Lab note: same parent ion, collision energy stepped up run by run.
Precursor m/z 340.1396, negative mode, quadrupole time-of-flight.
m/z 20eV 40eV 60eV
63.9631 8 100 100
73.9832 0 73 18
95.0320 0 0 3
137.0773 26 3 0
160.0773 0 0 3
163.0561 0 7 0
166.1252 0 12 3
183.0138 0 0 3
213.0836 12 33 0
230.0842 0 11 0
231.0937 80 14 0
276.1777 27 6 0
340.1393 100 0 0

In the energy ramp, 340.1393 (C17H23FNO3S-) starts as the base peak and 63.9631 (O2S-) ends as it.
ADDUCT: [M-H]-
FRAGMENTS: 231.0937 C10H17NO3S-; 73.9832 C2H2OS-; 63.9631 O2S-
FORMULA: C17H24FNO3S
SMILES: CC(C(=O)NCC1CCCCC1)S(=O)(=O)Cc1ccc(F)cc1
